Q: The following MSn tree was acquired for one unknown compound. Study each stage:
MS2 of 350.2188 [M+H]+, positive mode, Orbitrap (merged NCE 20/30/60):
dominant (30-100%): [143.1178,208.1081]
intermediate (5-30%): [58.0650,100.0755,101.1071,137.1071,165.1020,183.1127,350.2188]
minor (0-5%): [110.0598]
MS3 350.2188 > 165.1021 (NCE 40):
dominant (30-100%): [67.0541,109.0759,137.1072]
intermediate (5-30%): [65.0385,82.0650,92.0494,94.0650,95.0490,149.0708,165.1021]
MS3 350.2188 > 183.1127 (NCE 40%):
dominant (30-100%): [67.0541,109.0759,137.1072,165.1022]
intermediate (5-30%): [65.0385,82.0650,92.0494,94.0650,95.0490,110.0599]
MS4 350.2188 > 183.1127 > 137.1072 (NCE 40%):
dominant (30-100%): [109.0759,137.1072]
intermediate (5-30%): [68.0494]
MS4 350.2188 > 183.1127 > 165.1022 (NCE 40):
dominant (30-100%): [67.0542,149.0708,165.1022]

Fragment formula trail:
C17H28N5O3+ -(C8H15N3O2)-> C9H13N2O+
C17H28N5O3+ -(C8H13N3O)-> C9H15N2O2+ -(CH2O2)-> C8H13N2+
C17H28N5O3+ -(C8H13N3O)-> C9H15N2O2+ -(H2O)-> C9H13N2O+
Q: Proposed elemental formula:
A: C17H27N5O3
Q: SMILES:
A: CCc1n[nH]c(=O)c(CNC(=O)N2CCCN(C(C)=O)CC2)c1CC
